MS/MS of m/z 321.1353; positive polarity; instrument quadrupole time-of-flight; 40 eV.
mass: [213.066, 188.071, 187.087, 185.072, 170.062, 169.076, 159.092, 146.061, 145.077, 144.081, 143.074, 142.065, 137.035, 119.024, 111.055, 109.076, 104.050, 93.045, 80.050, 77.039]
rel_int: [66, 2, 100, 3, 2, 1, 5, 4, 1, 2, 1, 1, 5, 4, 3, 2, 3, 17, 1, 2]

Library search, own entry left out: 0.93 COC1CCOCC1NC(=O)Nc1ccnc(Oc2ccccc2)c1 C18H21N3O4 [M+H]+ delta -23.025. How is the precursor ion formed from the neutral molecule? [M+H]+. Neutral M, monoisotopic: 320.1273. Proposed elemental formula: C18H16N4O2. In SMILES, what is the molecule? O=C(NCc1ccncc1)Nc1ccnc(Oc2ccccc2)c1.
